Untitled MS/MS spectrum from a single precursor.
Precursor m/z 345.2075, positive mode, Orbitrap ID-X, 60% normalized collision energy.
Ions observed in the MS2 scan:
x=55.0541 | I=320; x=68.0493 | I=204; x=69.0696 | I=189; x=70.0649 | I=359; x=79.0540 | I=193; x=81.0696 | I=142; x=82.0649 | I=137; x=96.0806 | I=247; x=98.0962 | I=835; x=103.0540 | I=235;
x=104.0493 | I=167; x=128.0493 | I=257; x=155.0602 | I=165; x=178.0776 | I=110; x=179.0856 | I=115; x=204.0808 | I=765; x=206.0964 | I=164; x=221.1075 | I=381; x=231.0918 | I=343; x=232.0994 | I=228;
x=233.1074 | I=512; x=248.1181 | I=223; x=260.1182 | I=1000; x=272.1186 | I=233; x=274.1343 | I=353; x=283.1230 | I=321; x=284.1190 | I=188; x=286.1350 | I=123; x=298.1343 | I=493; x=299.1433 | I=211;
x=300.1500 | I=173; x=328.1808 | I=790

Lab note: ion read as [M+H]+, so M = 345.2075 - 1.0073 = 344.2002 Da.
Considering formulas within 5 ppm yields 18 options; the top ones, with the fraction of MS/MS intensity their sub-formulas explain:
C22H24N4 +0.4 ppm, 88%
C12H22F2N10 +1.5 ppm, 80%
C14H28N6O2S +2.3 ppm, 88%
Fragment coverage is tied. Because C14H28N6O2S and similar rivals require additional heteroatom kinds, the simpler C22H24N4 is chosen (+0.4 ppm; RDBE 13).
Going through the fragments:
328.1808 C22H22N3+, loss of ammonia (H3N)
298.1343 C20H16N3+, loss of C2H9N
274.1343 C18H16N3+, loss of C4H9N
260.1182 C17H14N3+, loss of C5H11N
233.1074 C16H13N2+, loss of C6H12N2
231.0918 C16H11N2+, loss of C6H14N2
221.1075 C15H13N2+, loss of C7H12N2
98.0962 C6H12N+, loss of C16H13N3
70.0649 C4H8N+, loss of C18H17N3
Matched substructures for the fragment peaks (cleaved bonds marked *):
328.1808 *CC1CCN(c2cnc(-c3ccccc3)c(-c3ccccc3)n2)CC1
298.1343 *CCN(CC*)c1cnc(-c2ccccc2)c(-c2ccccc2)n1
233.1074 *c1cnc(-c2ccccc2)c(-c2ccccc2)n1
231.0918 *c1cnc(-c2ccccc2)c(-c2ccccc2)n1
This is 1-(5,6-DIPHENYL-2-PYRAZINYL)-4-PIPERIDINEMETHANAMINE (C22H24N4): NCC1CCN(c2cnc(-c3ccccc3)c(-c3ccccc3)n2)CC1
Be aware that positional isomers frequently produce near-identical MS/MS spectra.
